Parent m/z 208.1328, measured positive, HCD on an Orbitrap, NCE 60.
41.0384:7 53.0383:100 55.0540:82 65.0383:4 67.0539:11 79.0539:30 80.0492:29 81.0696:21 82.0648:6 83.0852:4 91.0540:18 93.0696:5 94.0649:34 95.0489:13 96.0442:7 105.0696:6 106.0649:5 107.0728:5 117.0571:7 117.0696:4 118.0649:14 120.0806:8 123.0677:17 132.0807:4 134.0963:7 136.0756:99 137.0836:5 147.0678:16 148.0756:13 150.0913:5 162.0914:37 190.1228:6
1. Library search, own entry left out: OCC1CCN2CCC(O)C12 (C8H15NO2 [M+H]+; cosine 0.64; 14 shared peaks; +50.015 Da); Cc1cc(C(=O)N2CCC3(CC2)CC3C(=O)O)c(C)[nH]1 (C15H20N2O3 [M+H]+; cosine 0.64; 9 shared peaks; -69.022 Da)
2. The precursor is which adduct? [M+H]+
3. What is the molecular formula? C12H17NO2
4. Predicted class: Hydropyridines
5. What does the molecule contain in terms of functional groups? pyridine
6. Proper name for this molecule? Ciclopirox
7. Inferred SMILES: Cc1cc(C2CCCCC2)n(O)c(=O)c1
